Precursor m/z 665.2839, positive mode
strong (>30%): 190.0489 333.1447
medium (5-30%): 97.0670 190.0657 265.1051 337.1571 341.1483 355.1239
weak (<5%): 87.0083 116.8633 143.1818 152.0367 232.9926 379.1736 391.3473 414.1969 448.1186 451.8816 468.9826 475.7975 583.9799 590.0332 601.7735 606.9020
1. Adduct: [2M+H]+
2. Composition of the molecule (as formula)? C17H20N2O5
3. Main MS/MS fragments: 333.1447 C17H21N2O5+; 190.0489 C10H8NO3+
4. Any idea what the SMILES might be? CC1Oc2c(cccc2C(=O)N2CC(C(=O)O)CCC2C)NC1=O
5. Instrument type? Bruker timsTOF Pro 2
6. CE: 20/40/60 eV combined
7. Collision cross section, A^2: 244.5
